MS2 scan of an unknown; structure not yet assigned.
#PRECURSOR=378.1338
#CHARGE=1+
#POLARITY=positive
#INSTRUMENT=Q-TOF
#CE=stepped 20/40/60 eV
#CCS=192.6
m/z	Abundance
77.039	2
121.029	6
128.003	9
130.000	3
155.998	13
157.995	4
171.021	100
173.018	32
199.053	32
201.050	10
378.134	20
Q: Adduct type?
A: [M+H]+
Q: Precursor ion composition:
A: C17H21ClN5O3+
Q: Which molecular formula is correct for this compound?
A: C17H20ClN5O3
Q: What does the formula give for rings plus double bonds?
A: 10
Q: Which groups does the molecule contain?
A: methoxy; benzene ring; pyrimidine; aryl chloride
Q: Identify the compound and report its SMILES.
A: CCOc1c(Cl)cc(CNc2cc(COC)nc3ncnn23)cc1OC
Q: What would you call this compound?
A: N-[(3-chloro-4-ethoxy-5-methoxyphenyl)methyl]-5-(methoxymethyl)-[1,2,4]triazolo[1,5-a]pyrimidin-7-amine
